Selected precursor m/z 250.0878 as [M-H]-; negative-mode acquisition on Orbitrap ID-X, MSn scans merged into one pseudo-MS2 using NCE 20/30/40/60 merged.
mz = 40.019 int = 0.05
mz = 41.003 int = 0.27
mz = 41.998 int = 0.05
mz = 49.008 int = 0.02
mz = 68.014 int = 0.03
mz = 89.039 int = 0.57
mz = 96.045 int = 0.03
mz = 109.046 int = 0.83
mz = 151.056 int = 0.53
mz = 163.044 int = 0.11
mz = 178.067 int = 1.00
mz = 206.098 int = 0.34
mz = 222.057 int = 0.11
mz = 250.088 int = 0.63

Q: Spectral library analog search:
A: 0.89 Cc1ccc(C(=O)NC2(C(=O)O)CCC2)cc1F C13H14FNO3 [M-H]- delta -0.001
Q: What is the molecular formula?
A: C13H14FNO3
Q: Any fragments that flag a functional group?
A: 41.998 = cyanate
Q: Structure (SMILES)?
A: Cc1cc(F)cc(C(=O)NC2(C(=O)O)CCC2)c1
